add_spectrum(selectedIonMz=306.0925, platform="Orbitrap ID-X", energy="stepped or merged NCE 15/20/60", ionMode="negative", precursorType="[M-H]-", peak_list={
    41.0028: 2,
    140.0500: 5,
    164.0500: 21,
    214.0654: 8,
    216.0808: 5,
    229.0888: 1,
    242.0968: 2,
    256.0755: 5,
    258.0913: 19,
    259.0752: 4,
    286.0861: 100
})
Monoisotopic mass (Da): 307.1009
Which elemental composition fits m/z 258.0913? C18H12NO-
Molecular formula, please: C19H14FNO2
Rings/DBs: 13
What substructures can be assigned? carboxylic acid, nitrile, benzene ring, aryl fluoride, alkyne
Proposed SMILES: N#CCc1ccccc1C#Cc1ccc(CCC(=O)O)c(F)c1
